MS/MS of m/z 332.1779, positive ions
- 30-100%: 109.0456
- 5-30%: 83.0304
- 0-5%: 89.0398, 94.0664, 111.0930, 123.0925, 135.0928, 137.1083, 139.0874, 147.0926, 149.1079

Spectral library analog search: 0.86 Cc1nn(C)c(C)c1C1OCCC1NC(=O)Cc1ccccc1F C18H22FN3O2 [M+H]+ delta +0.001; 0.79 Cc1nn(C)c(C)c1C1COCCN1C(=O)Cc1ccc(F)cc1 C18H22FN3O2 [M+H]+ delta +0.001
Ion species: [M+H]+
What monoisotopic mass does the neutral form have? 331.1696
Formula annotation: C18H22FN3O2
MS2 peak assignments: 111.0930 C6H11N2+, 109.0456 C7H6F+
Which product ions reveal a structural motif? 109.0456 = fluorobenzyl
Putative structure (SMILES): C(=O)(NCc1ccc(F)cc1)C1CCOC1c1c(C)nn(C)c1C
Instrument: Bruker timsTOF Pro 2
Collision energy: 60 eV
CCS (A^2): 180.4
